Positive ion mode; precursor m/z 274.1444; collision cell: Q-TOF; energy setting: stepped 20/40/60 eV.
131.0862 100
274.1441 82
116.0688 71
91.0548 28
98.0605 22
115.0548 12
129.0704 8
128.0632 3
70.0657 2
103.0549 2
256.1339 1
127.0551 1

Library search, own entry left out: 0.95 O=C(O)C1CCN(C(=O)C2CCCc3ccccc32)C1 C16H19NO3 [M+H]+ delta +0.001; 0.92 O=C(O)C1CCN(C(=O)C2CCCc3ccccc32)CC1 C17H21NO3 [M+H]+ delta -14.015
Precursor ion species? [M+H]+
Which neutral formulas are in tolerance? C11H22F3NOS (-1.1 ppm), C8H21ClFN5O2 (+1.3 ppm), C13H20FNO4 (-1.9 ppm), C16H19NO3 (+2.3 ppm), C10H21F2NO5 (-6.1 ppm); 13 CHNOPSFCl formulas within 10 ppm
Provide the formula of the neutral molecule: C16H19NO3
Label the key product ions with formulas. 131.0862 C10H11+, 129.0704 C10H9+, 115.0548 C9H7+, 98.0605 C5H8NO+, 91.0548 C7H7+
Present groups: carboxylic acid, amide, benzene ring, pyrrolidine
Predicted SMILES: O=C(O)C1CCN(C(=O)Cc2ccc3c(c2)CCC3)C1
